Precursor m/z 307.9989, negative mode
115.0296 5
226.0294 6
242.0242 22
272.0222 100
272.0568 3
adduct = [M+Cl]-
formula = C13H8ClN3O2
smiles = O=[N+]([O-])c1ccc2nc(-c3ccc(Cl)cc3)[nH]c2c1
instrument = Orbitrap ID-X
collision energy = merged NCE 15/20/60
